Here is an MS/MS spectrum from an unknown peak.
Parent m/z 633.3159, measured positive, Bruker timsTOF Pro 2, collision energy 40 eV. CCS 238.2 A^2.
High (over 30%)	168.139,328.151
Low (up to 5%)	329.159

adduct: [2M+Na]+
fragments: 328.151 C17H23NNaO4+, 168.139 C10H18NO+
formula: C17H23NO4
rdbe: 7
smiles: C(=O)(O)c1ccccc1OCCN1CCOC2CCCCC21
